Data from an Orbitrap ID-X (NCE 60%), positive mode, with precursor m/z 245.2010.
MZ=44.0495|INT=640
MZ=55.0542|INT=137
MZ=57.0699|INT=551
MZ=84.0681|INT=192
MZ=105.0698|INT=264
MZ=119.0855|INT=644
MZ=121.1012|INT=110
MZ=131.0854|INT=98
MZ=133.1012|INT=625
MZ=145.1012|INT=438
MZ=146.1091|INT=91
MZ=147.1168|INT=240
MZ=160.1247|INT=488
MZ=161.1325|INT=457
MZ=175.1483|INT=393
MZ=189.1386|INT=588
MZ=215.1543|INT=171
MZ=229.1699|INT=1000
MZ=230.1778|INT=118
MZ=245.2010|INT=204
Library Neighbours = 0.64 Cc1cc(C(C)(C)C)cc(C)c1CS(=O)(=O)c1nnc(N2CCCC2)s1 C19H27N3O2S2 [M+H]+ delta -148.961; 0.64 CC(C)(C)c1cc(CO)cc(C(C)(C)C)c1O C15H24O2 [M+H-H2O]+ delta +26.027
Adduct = [M+H]+
Candidate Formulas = C16H24N2 (-0.9 ppm)
Formula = C16H24N2
Precursor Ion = C16H25N2+
Class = Phenylpropanes
Name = xylometazoline
Smiles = Cc1cc(C(C)(C)C)cc(C)c1CC1=NCCN1
